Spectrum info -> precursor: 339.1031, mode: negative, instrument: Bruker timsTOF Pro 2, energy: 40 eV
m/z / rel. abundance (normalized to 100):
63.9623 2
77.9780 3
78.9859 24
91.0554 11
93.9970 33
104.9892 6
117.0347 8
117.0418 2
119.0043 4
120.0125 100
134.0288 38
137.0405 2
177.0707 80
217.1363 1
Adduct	[M-H]-
Neutral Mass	340.1093
Precursor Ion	C15H19N2O5S-
Formula	C15H20N2O5S
Smiles	CC1CN(C(=O)Cc2ccc(C(=O)O)cc2)CCN1S(C)(=O)=O
Name	4-{2-[(3S)-4-methanesulfonyl-3-methylpiperazin-1-yl]-2-oxoethyl}benzoic acid
